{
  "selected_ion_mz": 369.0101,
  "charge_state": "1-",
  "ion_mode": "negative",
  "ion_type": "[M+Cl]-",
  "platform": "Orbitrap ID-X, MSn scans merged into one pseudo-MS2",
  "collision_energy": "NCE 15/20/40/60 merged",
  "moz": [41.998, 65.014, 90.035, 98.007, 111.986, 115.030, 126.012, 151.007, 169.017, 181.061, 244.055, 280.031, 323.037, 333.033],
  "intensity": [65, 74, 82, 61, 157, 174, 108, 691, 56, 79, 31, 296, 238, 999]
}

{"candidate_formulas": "C7H10ClF3N6O4 (+0.8 ppm), C13H11ClN6OS (+1.0 ppm), C11H15F4O3PS (-2.6 ppm); 56 CHNOPSFCl formulas within 5 ppm", "formula": "C13H11ClN6OS", "neutral_losses": "ClH (hydrogen chloride) to 333.033", "diagnostic_ions": "41.998 = cyanate", "smiles": "Cc1ncc(CNC(=O)c2ccc(-n3cnnn3)cc2Cl)s1"}
